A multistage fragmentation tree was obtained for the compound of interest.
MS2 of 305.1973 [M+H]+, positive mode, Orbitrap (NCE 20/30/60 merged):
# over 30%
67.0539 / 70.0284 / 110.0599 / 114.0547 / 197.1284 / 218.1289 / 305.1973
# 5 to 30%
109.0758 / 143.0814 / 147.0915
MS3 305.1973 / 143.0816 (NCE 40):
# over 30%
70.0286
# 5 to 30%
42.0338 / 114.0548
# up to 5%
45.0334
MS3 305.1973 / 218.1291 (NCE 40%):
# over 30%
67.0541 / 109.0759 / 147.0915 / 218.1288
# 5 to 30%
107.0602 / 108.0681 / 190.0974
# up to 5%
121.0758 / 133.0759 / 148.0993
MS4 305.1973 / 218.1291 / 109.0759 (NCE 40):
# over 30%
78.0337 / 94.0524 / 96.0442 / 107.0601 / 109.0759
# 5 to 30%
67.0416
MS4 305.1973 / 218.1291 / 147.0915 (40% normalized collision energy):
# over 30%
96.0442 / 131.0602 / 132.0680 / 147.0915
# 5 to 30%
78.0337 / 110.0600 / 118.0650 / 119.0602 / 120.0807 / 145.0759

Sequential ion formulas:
C16H25N4O2+, minus C10H14N2 gives C6H11N2O2+
C16H25N4O2+, minus C4H9NO gives C12H16N3O+, minus C6H7NO gives C6H9N2+
C16H25N4O2+, minus C4H9NO gives C12H16N3O+, minus C3H5NO gives C9H11N2+
Question: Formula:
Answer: C16H24N4O2
Question: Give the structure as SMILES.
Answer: c1cccnc1N(C)C1CCN(C(=O)N2CCOCC2)CC1
